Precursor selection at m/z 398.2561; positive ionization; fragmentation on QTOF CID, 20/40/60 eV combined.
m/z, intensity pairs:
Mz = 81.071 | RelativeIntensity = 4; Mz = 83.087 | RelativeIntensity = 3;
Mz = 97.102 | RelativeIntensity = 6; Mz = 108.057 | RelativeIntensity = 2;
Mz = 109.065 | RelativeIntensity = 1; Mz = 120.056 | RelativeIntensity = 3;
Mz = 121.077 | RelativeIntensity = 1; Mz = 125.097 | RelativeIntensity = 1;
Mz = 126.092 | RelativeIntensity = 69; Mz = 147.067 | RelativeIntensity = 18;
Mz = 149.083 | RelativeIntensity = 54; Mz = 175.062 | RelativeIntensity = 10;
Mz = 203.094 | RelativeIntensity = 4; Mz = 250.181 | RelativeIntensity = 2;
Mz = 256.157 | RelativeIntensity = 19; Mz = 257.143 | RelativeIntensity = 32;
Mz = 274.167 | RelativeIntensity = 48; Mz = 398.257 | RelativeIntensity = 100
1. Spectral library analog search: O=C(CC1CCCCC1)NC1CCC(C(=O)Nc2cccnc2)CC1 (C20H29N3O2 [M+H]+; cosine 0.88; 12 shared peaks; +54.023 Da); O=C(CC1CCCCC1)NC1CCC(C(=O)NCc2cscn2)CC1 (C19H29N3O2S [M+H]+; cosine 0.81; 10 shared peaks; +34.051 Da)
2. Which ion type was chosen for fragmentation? [M+H]+
3. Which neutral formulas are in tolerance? C19H40FNO2S2 (+0.9 ppm), C22H31N5O2 (+2.6 ppm), C14H35N7O4S (+4.3 ppm), C16H36FN5O3S (-8.7 ppm); 36 CHNOPSFCl formulas within 10 ppm
4. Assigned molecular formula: C22H31N5O2
5. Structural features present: amide, pyridine, pyrazole
6. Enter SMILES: Cc1n[nH]c2ncc(NC(=O)C3CCC(NC(=O)CC4CCCCC4)CC3)cc12
7. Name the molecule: 4-(2-cyclohexylacetamido)-N-{3-methyl-1H-pyrazolo[3,4-b]pyridin-5-yl}cyclohexane-1-carboxamide
